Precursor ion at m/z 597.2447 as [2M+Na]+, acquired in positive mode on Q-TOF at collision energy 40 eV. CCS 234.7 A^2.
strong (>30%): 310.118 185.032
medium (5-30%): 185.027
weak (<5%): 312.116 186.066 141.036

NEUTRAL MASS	287.1270
FORMULA	C15H17N3O3
FRAGMENTS	186.066 C10H8N3O+
SMILES	CC(CN(C(=O)c1cn2ccccc2n1)C1CC1)C(=O)O
